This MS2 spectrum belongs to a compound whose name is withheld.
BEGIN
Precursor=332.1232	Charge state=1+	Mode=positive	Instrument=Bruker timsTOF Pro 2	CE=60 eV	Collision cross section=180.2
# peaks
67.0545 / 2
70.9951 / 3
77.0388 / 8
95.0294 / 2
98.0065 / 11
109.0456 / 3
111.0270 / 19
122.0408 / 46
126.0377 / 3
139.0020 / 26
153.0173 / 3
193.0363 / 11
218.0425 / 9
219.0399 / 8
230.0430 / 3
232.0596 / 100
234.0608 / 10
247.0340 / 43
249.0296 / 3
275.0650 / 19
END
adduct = [M+H]+
neutral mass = 331.1155
fragments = 275.0650 C14H12FN2OS+, 247.0340 C12H8FN2OS+, 234.0608 C12H11FN2S+, 232.0596 C13H11FNS+, 193.0363 C10H8FNS+
diagnostic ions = 109.0456 = fluorobenzyl; 77.0388 = phenyl
formula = C17H18FN3OS
groups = urea; benzene ring; thiazole; aryl fluoride
smiles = O=C(NC1CCCc2nc(-c3ccc(F)cc3)sc21)N1CCC1
name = N-[2-(4-fluorophenyl)-4,5,6,7-tetrahydro-1,3-benzothiazol-7-yl]azetidine-1-carboxamide
